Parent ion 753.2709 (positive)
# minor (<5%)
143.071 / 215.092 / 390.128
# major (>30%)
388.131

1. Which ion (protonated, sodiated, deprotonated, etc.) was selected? [2M+Na]+
2. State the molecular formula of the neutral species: C17H23N3O4S
3. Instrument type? Bruker timsTOF Pro 2
4. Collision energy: 20/40/60 eV combined
5. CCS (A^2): 271.3
